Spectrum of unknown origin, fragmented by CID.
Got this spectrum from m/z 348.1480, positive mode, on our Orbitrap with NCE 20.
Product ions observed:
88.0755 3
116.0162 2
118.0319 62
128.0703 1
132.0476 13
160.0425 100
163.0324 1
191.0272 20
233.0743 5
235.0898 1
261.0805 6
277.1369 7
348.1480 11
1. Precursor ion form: [M+H]+
2. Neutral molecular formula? C16H21N5O2S
3. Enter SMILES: CC(C)c1ccc(-n2nnnc2SCC(=O)N2CCOCC2)cc1
